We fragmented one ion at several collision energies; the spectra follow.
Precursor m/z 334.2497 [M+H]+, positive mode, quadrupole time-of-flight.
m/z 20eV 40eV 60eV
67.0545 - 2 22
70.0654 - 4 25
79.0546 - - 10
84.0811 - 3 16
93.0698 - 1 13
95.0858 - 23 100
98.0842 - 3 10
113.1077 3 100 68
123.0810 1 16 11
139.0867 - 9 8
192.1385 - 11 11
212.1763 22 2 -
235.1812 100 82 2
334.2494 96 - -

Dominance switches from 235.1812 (C14H23N2O+) to 95.0858 (C7H11+) across the collision energy range.
{"fragments": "235.1812 C14H23N2O+; 212.1763 C11H22N3O+; 192.1385 C12H18NO+; 123.0810 C8H11O+; 113.1077 C6H13N2+; 98.0842 C5H10N2+; 95.0858 C7H11+; 93.0698 C7H9+", "formula": "C19H31N3O2", "smiles": "CC(C(=O)N1CCCC1)N1CCN(C(=O)CC2=CCCCC2)CC1"}
